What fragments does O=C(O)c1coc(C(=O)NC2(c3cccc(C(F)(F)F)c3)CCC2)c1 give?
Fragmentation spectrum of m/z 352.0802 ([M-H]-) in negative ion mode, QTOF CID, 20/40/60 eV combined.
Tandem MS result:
* 110.025[8] [C5H4NO2-]
* 145.027[20] [C7H4F3-]
* 169.028[4] [C9H4F3-]
* 209.059[3]
* 210.054[17] [C11H7F3N-]
* 212.038[2]
* 224.071[5] [C14H10NO2-]
* 241.036[6]
* 252.065[17] [C15H10NO3-]
* 265.037[4] [C13H6F3NO2-]
* 280.061[34]
* 288.086[5]
* 308.092[100] [C16H13F3NO2-]
* 352.083[10] [C17H13F3NO4-]
Ion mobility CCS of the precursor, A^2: 193.6
